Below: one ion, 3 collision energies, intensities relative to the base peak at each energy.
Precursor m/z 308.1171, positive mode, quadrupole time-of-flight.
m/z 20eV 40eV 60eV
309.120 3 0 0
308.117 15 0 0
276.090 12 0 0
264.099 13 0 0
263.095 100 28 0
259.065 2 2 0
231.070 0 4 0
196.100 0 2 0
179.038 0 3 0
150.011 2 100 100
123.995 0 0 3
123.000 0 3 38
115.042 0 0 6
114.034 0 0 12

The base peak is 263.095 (C14H16ClN2O+) when the collision energy is low and 150.011 (C8H5ClN+) when it is high.
1. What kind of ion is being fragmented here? [M+H]+
2. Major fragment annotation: 276.090 C14H15ClN3O+, 263.095 C14H16ClN2O+, 150.011 C8H5ClN+, 123.000 C7H4Cl+, 114.034 C8H4N+
3. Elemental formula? C15H18ClN3O2
4. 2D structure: COCC1(C(N)=O)CCCN1Cc1ccc(C#N)cc1Cl
5. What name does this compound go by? 1-[(2-chloro-4-cyanophenyl)methyl]-2-(methoxymethyl)pyrrolidine-2-carboxamide
